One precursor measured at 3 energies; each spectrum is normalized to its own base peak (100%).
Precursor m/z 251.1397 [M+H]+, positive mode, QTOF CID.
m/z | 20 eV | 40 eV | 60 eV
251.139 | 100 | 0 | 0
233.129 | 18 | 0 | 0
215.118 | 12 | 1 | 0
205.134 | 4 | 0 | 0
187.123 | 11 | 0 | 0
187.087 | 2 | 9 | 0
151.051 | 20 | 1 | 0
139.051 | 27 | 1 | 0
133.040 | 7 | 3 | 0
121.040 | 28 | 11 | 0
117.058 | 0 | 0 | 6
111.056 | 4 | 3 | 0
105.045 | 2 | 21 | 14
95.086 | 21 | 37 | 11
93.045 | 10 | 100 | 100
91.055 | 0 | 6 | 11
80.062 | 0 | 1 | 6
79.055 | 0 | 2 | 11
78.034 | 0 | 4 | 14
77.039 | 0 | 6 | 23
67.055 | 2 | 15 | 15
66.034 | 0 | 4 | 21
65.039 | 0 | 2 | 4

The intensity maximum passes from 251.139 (C13H19N2O3+) at low energy to 93.045 (C5H5N2+) at high energy.
Top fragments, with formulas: 233.129 C13H17N2O2+; 215.118 C13H15N2O+; 187.123 C12H15N2+; 151.051 C7H7N2O2+; 139.051 C6H7N2O2+; 121.040 C6H5N2O+; 105.045 C6H5N2+; 95.086 C7H11+
What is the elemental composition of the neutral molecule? C13H18N2O3
Annotated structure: O=C(O)c1cccc(NCC2(CCO)CCC2)n1
